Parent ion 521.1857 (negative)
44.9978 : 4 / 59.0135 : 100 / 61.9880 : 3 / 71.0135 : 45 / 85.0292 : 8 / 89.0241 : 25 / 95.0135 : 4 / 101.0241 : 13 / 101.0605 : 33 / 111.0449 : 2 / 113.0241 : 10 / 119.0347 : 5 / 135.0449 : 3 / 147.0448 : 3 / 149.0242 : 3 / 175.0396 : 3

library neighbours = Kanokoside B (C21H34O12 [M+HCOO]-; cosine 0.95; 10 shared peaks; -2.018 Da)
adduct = [M+HCOO]-
formula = C21H32O12
fragments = 101.0605 C5H9O2-, 101.0241 C4H5O3-, 89.0241 C3H5O3-, 71.0135 C3H3O2-, 59.0135 C2H3O2-
diagnostic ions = 113.0241 = hexuronic-acid or hexose ring fragment; 59.0135 = acetate or sugar cross-ring ion
class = Organic oxygen compounds > Organooxygen compounds > Carbohydrates and carbohydrate conjugates
np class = Terpenoids; Monoterpenoids; Iridoids monoterpenoids
name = Kanokoside A
smiles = CC(C)CC(=O)OC1OC=C(COC2OC(CO)C(O)C(O)C2O)C2C3OC3C(O)(CO)C12
main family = Caprifoliaceae
instrument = Orbitrap ID-X
collision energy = NCE 60
